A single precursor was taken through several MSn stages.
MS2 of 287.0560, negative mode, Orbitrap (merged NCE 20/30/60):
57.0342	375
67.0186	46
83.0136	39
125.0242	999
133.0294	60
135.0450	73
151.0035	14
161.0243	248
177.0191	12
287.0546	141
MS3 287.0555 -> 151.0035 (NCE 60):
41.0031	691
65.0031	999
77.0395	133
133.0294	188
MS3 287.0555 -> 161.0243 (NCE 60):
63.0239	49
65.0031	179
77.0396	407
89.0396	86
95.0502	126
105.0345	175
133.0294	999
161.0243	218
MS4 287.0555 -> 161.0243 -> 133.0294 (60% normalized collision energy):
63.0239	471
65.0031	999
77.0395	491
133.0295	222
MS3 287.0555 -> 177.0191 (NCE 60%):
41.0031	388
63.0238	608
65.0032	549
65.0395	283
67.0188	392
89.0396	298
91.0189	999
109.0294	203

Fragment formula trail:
C15H11O6- -(C8H8O2)-> C7H3O4-
C15H11O6- -(C6H6O3)-> C9H5O3- -(CO)-> C8H5O2-
C15H11O6- -(C6H6O2)-> C9H5O4-
Adduct: [M-H]-
Formula: C15H12O6
Class: Phenylpropanoids and polyketides > Flavonoids > Flavans
Smiles: O=C1CC(c2c(O)cccc2O)Oc2cc(O)cc(O)c21
Name: 4H-1-Benzopyran-4-one, 2-(2,6-dihydroxyphenyl)-2,3-dihydro-5,7-dihydroxy-, (2S)-
